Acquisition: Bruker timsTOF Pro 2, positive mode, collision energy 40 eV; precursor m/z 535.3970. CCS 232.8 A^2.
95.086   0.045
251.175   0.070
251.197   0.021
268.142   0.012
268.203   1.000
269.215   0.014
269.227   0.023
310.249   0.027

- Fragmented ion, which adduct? [2M+H]+
- Formula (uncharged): C14H25N3O2
- Give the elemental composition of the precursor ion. C28H51N6O4+
- Annotate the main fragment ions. 268.203 C14H26N3O2+; 251.175 C14H23N2O2+; 95.086 C7H11+
- Please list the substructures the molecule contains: amide, primary amine, piperidine, pyrrolidine
- Output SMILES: CC(=O)N1CCC(C(=O)N2CCCC(C)C2CN)C1
